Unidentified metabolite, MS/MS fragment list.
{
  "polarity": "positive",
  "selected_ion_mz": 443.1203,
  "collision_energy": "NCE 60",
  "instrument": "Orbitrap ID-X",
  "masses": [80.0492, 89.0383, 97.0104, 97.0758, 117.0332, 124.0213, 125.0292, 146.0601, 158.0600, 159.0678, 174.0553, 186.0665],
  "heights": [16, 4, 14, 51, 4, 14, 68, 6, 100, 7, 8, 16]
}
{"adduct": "[M+H]+", "neutral_mass": "442.1133", "precursor_ion": "C21H23N4O3S2+", "formula": "C21H22N4O3S2", "groups": "sulfonamide, benzene ring, thiophene, pyrazole", "smiles": "c1ccsc1C(CNS(=O)(=O)c1ccc(-c2coc(C)n2)cc1)n1nc(C)cc1C"}
